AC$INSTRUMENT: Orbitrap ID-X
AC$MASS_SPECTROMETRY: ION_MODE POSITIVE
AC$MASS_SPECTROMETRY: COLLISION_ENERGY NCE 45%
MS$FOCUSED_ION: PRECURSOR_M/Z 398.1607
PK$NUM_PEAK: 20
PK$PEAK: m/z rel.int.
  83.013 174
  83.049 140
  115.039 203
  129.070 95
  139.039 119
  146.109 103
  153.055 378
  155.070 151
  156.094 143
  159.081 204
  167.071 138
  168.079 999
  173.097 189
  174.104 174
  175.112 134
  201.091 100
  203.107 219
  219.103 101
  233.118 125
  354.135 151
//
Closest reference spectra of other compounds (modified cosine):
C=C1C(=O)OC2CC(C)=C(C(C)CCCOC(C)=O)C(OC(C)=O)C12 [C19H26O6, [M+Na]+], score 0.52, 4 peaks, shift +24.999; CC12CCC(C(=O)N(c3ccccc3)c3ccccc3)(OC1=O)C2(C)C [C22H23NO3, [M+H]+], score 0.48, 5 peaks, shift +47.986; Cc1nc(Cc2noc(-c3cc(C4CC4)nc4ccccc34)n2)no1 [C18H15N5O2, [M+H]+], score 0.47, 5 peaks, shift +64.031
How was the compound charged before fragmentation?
[M+H]+
Monoisotopic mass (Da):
397.1525
Give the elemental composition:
C22H23NO6
What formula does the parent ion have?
C22H24NO6+
What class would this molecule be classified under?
Benzene and substituted derivatives / Nitrobenzenes
npclassifier:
Polyketides / Cyclic polyketides
Exam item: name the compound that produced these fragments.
Aureothin
Structure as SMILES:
COc1oc(C2CC(=CC(C)=Cc3ccc([N+](=O)[O-])cc3)CO2)c(C)c(=O)c1C
Reported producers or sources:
Streptomyces thioluteus, Streptomyces orinoci
